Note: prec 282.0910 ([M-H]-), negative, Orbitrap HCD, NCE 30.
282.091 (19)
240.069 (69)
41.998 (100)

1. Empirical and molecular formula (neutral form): C12H17N3O3S
2. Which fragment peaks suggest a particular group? 41.998 = cyanate
3. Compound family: Prenol lipids / Monoterpenoids
4. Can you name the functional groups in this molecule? sulfone, guanidine, benzene ring
5. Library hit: N-carbamimidoyl-3-methylsulfonyl-4-propan-2-ylbenzamide
6. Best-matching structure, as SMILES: CC(C)c1ccc(C(=O)N=C(N)N)cc1S(C)(=O)=O
